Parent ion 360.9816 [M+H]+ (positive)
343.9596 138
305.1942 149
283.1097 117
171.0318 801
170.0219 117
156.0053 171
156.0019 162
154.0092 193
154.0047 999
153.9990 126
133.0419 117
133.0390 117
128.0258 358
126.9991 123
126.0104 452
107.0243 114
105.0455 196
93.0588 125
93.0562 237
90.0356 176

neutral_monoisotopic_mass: 359.9738. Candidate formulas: C13H10Cl2N2O4S (+1.4 ppm), C19H5Cl2F3 (+6.3 ppm), C14H4F4O5S (+7.7 ppm); 141 CHNOPSFCl formulas within 10 ppm. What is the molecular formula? C13H10Cl2N2O4S. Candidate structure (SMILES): c1(Cl)ccc(NS(=O)(=O)c2cccc(Cl)c2O)cc1C(N)=O. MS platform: Bruker timsTOF Pro 2. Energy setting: stepped 20/40/60 eV. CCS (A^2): 179.3.
